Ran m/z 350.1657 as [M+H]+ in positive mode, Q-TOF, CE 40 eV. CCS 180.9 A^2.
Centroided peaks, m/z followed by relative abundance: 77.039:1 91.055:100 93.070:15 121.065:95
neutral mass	349.1572
formula	C16H23N5O2S
groups	amide, methoxy, thioether, benzene ring
name	N-[(2-methoxyphenyl)methyl]-N-methyl-2-{[1-(2-methylpropyl)-1H-1,2,3,4-tetrazol-5-yl]sulfanyl}acetamide
smiles	COc1ccccc1CN(C)C(=O)CSc1nnnn1CC(C)C
